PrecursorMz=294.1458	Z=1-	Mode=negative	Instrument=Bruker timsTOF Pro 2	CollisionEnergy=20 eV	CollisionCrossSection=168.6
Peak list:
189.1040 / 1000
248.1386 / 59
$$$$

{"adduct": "[M+HCOO]-", "neutral_mass": "249.1477", "precursor_ion": "C14H20N3O4-", "fragments": "248.1386 C13H18N3O2-; 189.1040 C11H13N2O-", "neutral_losses": "CH2O2 (formic acid from the adduct) to 248.1386", "formula": "C13H19N3O2", "rdbe": "6", "groups": "amide; alcohol; pyridine; piperidine", "smiles": "Cc1cc(N2CCCC(O)(CC(N)=O)C2)ccn1", "name": "2-[3-hydroxy-1-(2-methylpyridin-4-yl)piperidin-3-yl]acetamide"}
